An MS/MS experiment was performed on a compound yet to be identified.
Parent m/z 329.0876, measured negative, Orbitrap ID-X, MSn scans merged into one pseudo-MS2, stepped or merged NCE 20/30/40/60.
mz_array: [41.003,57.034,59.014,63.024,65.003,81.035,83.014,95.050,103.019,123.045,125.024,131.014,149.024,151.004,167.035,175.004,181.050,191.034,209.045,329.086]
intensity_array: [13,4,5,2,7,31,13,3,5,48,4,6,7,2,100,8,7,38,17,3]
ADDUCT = [M-H]-
NEUTRAL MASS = 330.0951
PRECURSOR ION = C14H17O9-
FRAGMENTS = 209.045 C10H9O5-, 191.034 C10H7O4-, 167.035 C8H7O4-, 123.045 C7H7O2-, 81.035 C5H5O-
NEUTRAL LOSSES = C6H10O5 (an anhydrohexose) to 167.035
FORMULA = C14H18O9
RDBE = 6
CLASS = Organic oxygen compounds > Organooxygen compounds > Carbohydrates and carbohydrate conjugates
NP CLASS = Polyketides / Phloroglucinols / Acyl phloroglucinols
GROUPS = ketone; phenol; alcohol; glycoside; benzene ring
SMILES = CC(=O)c1c(O)cc(OC2OC(CO)C(O)C(O)C2O)cc1O
NAME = Phloracetophenone 4'-O-glucoside
REPORTED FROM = Rhododendron ferrugineum, Bursera simaruba
